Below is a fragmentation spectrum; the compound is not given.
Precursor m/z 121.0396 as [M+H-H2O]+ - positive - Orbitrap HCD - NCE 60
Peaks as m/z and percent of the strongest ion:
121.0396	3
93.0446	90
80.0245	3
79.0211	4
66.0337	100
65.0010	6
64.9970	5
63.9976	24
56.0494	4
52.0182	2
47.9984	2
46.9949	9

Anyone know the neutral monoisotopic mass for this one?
138.0429
Which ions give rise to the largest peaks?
93.0446 C5H5N2+
Deduce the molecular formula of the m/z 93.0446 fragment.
C5H5N2+
Which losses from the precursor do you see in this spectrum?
CO (carbon monoxide) to 93.0446
From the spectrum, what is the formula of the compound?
C6H6N2O2
Predicted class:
Organoheterocyclic compounds > Azoles > Imidazoles
Please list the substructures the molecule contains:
carboxylic acid; imidazole
What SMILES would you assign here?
O=C(O)C=Cc1cnc[nH]1
Q: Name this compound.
urocanic acid
